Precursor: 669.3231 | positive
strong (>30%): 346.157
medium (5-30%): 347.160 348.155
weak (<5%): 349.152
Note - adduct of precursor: [2M+Na]+
Q: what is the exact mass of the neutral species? 323.1667
Best-fit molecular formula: C16H25N3O2S
Instrument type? Bruker timsTOF Pro 2
Energy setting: 40 eV
Collision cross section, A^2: 256.2
